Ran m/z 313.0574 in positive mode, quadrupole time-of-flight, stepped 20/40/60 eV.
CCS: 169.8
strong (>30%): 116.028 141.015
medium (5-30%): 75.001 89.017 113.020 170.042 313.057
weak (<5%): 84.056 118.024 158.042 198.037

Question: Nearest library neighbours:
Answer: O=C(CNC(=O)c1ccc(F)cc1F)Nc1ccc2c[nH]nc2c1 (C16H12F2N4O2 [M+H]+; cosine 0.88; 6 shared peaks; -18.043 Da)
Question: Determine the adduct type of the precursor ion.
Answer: [M+H]+
Question: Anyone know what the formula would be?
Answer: C12H10F2N4O2S
Question: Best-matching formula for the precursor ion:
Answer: C12H11F2N4O2S+
Question: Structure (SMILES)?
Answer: Cc1nsc(NC(=O)CNC(=O)c2cc(F)cc(F)c2)n1
